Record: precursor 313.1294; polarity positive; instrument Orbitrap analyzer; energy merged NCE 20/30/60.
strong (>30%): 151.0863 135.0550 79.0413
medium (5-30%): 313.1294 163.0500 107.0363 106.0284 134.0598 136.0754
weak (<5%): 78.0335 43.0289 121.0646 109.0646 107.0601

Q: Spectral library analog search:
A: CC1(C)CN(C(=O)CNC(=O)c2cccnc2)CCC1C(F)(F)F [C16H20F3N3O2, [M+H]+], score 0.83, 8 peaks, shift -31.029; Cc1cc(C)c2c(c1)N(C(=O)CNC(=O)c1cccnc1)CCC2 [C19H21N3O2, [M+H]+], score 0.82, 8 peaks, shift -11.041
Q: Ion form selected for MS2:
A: [M+H]+
Q: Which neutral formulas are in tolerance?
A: C8H17F5N4O3 (+0.1 ppm), C12H21FO8 (+0.2 ppm), C16H16N4O3 (-0.4 ppm), C12H20F3N2O2P (+2.2 ppm), C9H16N10OS (-2.6 ppm); 22 CHNOPSFCl formulas within 5 ppm
Q: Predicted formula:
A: C16H16N4O3
Q: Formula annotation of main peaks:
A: 163.0500 C8H7N2O2+, 151.0863 C8H11N2O+, 135.0550 C7H7N2O+, 106.0284 C6H4NO+, 79.0413 C5H5N+
Q: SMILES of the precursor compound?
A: O(C)c1ccc(C=NNC(=O)CNC(=O)c2ccncc2)cc1
